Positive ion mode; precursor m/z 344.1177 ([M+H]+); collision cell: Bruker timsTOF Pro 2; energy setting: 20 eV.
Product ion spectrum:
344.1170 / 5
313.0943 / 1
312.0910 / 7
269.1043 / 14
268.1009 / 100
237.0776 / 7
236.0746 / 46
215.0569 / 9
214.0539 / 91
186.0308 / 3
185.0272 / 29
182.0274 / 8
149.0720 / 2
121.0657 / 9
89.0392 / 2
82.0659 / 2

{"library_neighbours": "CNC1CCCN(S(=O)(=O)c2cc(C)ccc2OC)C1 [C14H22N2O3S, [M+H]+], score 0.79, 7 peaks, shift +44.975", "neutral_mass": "343.1090", "formula": "C15H21NO6S", "smiles": "COCc1cccc(S(=O)(=O)N2CCC(OCC(=O)O)CC2)c1"}
